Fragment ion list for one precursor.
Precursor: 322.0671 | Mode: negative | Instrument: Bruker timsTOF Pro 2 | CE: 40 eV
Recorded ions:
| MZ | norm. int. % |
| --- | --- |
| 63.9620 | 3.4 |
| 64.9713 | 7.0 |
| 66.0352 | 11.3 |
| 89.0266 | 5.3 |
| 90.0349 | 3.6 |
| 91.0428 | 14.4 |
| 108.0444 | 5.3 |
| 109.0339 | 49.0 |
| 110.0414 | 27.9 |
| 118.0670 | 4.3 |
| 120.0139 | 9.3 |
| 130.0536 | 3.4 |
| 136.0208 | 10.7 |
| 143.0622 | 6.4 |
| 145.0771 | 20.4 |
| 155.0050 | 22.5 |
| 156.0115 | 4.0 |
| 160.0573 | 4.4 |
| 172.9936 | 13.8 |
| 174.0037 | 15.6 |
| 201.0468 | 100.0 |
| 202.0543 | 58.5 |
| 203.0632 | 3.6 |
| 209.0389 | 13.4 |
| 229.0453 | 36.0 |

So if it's [M-H]-, the molecule itself is 322.0671 + 1.0073 = 323.0744 Da.
71 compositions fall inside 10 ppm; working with C14H14FN3O3S (+1.2 ppm; RDBE 9).
Assign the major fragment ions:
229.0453 C9H10FN2O2S-, loss of C5H3NO
209.0389 C9H9N2O2S-, loss of C5H4FNO
201.0468 C11H6FN2O-, loss of C3H7NO2S
174.0037 C6H5FNO2S-, loss of C8H8N2O
155.0050 C6H5NO2S-, loss of C8H8FN2O
110.0414 C6H5FN-, loss of C8H8N2O3S
91.0428 C6H5N-, loss of C8H8FN2O3S
The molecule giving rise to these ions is O=C(Nc1ccc(F)c(S(=O)(=O)NC2CC2)c1)c1ccc[nH]1 (C14H14FN3O3S).
